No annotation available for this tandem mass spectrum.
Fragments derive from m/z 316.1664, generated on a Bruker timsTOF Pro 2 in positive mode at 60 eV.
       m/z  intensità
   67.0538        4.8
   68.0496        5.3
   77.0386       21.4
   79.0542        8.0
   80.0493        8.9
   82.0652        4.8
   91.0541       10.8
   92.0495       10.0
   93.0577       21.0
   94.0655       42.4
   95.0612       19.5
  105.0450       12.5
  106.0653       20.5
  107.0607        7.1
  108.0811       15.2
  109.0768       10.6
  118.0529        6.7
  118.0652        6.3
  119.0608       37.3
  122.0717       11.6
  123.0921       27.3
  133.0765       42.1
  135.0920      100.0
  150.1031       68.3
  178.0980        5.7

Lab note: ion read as [M+H]+, so M = 316.1664 - 1.0073 = 315.1591 Da.
Formula: C17H21N3O3, +2.6 ppm, RDBE 9 (one of 33 candidates at 10 ppm).
Major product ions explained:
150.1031 C8H12N3+, loss of C9H10O3
135.0920 C8H11N2+, loss of C9H11NO3
133.0765 C8H9N2+, loss of C9H13NO3
119.0608 C7H7N2+, loss of C10H15NO3
94.0655 C6H8N+, loss of C11H14N2O3
Product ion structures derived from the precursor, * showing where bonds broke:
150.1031 *NC1CCCc2c1cnn2C
135.0920 *C1CCCc2c1cnn2C
133.0765 *C1CCCc2c1cnn2C
119.0608 *C1CCCc2c1cnn2*
Result: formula C17H21N3O3, SMILES COc1ccc(OCC(=O)NC2CCCc3c2cnn3C)cc1
